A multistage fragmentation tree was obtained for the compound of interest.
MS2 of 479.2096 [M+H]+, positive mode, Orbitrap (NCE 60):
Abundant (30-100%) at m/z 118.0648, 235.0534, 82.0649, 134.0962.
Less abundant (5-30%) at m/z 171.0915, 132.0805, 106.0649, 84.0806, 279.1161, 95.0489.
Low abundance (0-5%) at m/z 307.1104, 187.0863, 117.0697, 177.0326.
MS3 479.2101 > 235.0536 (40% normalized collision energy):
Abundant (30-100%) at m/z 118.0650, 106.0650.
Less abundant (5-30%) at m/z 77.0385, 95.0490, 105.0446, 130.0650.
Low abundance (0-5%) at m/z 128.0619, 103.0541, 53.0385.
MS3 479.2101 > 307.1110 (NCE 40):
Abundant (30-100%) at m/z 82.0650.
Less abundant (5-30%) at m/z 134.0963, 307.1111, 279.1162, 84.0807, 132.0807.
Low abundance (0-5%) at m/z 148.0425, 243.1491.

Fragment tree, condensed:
C26H31N4O3S+ -(C15H20N2O)-> C11H11N2O2S+
C26H31N4O3S+ -(C11H12N2)-> C15H19N2O3S+
1. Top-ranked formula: C26H30N4O3S
2. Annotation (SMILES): Cc1nn(-c2ccccc2)c(C)c1S(=O)(=O)N1CCC(C(=O)N2CCc3ccccc3C2)CC1
3. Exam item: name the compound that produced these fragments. 2-{1-[(3,5-DIMETHYL-1-PHENYL-1H-PYRAZOL-4-YL)SULFONYL]PIPERIDINE-4-CARBONYL}-1,2,3,4-TETRAHYDROISOQUINOLINE
